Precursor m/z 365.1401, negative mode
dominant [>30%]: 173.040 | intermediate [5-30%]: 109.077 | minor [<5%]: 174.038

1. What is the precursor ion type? [M-H]-
2. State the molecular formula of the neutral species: C15H22N6O3S
3. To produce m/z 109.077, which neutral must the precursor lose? C9H12N4O3S
4. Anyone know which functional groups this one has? lactam; sulfonamide; imidazole; pyrazole
5. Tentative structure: CC(C)c1nc(S(=O)(=O)NC2CCCN(c3ccnn3C)C2=O)c[nH]1
6. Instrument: Bruker timsTOF Pro 2
7. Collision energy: 20 eV
8. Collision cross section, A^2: 190.6
